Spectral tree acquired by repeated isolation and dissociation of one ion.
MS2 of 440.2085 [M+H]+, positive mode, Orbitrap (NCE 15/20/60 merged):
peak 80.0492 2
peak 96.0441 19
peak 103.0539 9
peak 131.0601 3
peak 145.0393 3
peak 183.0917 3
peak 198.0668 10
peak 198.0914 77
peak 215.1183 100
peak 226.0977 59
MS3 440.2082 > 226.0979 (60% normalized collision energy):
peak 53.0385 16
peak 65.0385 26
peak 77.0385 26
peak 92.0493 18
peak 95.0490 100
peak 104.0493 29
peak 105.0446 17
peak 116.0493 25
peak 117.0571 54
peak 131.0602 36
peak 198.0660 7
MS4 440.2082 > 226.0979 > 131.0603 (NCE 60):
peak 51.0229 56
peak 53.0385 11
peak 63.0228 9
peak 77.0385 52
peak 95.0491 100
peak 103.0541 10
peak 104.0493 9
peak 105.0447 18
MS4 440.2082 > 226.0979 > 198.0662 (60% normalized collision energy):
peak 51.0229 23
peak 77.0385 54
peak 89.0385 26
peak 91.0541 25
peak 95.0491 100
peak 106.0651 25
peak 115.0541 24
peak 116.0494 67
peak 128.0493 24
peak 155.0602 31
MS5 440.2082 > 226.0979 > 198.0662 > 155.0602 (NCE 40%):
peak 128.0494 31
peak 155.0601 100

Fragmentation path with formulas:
C26H26N5O2+ -(C13H14N2O)-> C13H12N3O+ -(C5H5NO)-> C8H7N2+
C26H26N5O2+ -(C13H14N2O)-> C13H12N3O+ -(C2H4)-> C11H8N3O+ -(CHNO)-> C10H7N2+
formula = C26H25N5O2
smiles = O=C(Nc1cc(C2CC2)nn1-c1ccccc1)NC(Cn1ccccc1=O)c1ccccc1
name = 3-(3-cyclopropyl-1-phenyl-1H-pyrazol-5-yl)-1-[2-(2-oxo-1,2-dihydropyridin-1-yl)-1-phenylethyl]urea
